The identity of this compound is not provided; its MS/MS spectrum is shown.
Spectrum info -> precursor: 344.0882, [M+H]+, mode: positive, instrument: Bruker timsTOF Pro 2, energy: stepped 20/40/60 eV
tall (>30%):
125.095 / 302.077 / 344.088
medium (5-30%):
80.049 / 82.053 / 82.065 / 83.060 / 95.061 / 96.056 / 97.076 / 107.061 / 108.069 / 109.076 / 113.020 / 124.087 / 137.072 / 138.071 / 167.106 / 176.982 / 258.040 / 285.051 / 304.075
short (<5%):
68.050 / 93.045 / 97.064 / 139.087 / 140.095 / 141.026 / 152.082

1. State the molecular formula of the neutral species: C14H15F2N3O3S
2. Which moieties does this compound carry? sulfonamide, benzene ring, piperidine, aryl fluoride
3. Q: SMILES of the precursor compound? Cc1nc(C2CCN(S(=O)(=O)c3ccc(F)c(F)c3)CC2)no1
